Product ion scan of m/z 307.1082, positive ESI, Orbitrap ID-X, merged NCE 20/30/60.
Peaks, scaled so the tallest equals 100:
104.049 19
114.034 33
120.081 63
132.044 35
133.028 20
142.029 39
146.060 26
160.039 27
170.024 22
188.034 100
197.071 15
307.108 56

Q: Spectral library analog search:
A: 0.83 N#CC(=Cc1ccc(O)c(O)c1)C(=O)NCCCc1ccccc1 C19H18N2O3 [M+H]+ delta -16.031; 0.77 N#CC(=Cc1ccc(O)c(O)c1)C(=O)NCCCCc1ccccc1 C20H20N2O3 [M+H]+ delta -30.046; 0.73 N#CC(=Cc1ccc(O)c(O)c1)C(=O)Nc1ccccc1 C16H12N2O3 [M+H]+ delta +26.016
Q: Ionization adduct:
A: [M+H]+
Q: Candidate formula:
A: C18H14N2O3
Q: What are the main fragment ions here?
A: 188.034 C10H6NO3+; 142.029 C9H4NO+; 120.081 C8H10N+
Q: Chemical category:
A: Cinnamic acids and derivatives / Hydroxycinnamic acids and derivatives
Q: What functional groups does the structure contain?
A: amide, phenol, nitrile, benzene ring
Q: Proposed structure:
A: N#CC(=Cc1ccc(O)c(O)c1)C(=O)N1CCc2ccccc21
Q: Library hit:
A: Tyrphostin AG 528
